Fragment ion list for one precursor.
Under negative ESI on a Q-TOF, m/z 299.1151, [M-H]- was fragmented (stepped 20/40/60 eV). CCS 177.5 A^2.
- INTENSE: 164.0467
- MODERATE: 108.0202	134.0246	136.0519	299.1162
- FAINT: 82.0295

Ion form [M-H]-; neutral M computed as 299.1151 + 1.0073 = 300.1224.
Taking C15H16N4O3 from the 36 candidates at 10 ppm (+0.5 ppm error, RDBE 10).
Fragments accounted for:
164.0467 C7H6N3O2-, loss of C8H9NO
136.0519 C6H6N3O-, loss of C9H9NO2
134.0246 C7H4NO2-, loss of C8H11N3O
108.0202 C4H2N3O-, loss of C11H13NO2
Formula C15H16N4O3 - structure COc1ccc(N2CC(C(=O)Nc3cn[nH]c3)CC2=O)cc1.
